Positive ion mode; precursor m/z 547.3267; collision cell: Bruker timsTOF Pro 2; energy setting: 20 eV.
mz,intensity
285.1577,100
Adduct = [2M+Na]+
Formula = C15H22N2O2
Fragments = 285.1577 C15H22N2NaO2+
